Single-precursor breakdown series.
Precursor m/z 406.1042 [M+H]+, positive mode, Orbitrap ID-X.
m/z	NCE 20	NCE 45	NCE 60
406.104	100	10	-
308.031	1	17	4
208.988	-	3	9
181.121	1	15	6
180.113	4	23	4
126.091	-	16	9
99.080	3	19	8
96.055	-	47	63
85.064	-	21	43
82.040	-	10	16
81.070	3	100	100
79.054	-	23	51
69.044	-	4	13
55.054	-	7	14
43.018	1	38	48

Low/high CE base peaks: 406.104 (C16H19F3N3O4S+) / 81.070 (C6H9+).
Main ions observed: 308.031 C10H9F3N3O3S+; 180.113 C9H14N3O+; 99.080 C6H11O+; 96.055 C4H6N3+; 85.064 C5H9O+; 82.040 C3H4N3+; 81.070 C6H9+; 79.054 C6H7+. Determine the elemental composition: C16H18F3N3O4S. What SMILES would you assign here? O=S(=O)(Nc1cnn(CC2CCCCO2)c1)c1ccc(OC(F)(F)F)cc1.
